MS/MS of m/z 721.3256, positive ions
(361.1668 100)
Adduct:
[2M+H]+
Neutral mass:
360.1586
Formula:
C21H20N4O2
Instrument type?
Bruker timsTOF Pro 2
Which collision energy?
20 eV
CCS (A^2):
274.8
